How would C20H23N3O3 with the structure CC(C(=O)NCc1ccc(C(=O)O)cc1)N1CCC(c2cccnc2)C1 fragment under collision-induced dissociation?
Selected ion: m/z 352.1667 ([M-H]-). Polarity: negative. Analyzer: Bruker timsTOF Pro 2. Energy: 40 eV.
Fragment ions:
[77.040,3](C6H5-) [104.050,9](C7H6N-) [106.066,17](C7H8N-) [118.067,49](C8H8N-) [132.044,3](C8H6NO-) [160.077,12](C10H10NO-) [162.092,39](C10H12NO-) [177.104,100](C10H13N2O-) [189.103,8](C11H13N2O-)
CCS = 187.4
